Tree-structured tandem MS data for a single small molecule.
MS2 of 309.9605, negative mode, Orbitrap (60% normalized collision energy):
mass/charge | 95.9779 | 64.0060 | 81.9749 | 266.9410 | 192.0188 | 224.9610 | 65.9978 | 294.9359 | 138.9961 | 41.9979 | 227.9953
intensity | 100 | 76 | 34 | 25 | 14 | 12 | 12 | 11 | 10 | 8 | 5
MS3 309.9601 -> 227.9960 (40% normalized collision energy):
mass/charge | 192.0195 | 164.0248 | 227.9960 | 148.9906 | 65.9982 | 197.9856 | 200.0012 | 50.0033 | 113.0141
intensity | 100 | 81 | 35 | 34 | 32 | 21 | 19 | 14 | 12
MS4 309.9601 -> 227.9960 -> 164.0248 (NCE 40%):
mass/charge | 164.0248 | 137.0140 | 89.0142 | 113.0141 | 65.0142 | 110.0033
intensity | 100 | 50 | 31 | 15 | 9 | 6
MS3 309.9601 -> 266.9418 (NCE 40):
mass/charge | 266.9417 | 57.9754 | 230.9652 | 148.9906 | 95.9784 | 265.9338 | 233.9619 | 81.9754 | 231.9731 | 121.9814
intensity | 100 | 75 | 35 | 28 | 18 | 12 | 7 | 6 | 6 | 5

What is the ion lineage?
C12H6Cl2N3OS- -(CH3ClS)-> C11H3ClN3O-
C12H6Cl2N3OS- -(C2H3O)-> C10H3Cl2N3S-
adduct: [M-H]-
formula: C12H7Cl2N3OS
smiles: c1(Cl)ccc(-c2nc(SC)c(C#N)c(=O)[nH]2)c(Cl)c1
name: 2-(2,4-dichlorophenyl)-4-hydroxy-6-(methylsulfanyl)-5-pyrimidinecarbonitrile
